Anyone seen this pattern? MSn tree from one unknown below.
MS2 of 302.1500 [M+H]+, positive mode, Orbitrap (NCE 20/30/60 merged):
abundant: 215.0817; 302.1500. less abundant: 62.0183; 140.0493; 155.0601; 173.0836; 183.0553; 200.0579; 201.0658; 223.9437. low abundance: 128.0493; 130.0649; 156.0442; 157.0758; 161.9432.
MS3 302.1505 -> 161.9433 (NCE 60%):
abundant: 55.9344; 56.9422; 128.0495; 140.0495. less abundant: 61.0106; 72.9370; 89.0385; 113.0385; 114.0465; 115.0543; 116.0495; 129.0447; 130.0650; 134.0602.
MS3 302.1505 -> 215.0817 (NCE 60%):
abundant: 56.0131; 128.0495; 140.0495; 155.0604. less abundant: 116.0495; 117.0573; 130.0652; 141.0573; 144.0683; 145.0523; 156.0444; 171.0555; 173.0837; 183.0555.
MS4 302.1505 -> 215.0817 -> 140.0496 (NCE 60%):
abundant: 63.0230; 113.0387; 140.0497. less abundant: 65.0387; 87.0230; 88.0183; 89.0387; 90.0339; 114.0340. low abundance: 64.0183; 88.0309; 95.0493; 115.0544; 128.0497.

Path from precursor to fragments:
C16H20N3O3+ -(C4H9NO)-> C12H11N2O2+ -(C2H5NO2)-> C10H6N+
{"formula": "C16H19N3O3", "smiles": "c1ccc2nc(OC)cc(CNC(=O)N3CCOCC3)c2c1"}
